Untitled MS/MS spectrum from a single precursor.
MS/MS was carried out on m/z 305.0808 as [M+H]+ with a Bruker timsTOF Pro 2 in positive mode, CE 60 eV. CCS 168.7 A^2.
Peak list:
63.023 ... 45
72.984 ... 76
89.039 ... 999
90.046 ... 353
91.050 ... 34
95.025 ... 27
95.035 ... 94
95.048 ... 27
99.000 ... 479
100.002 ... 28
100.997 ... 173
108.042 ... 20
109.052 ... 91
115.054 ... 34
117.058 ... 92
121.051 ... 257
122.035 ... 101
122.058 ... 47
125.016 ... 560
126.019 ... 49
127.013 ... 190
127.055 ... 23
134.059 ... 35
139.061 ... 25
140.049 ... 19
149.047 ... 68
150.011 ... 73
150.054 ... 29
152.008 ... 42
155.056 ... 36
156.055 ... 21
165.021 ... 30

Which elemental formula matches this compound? C14H13ClN4O2
Does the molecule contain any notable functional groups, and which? methoxy, benzene ring, pyrimidine, aryl chloride
What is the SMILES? COCc1cc(Oc2cc(Cl)ccc2C)n2ncnc2n1
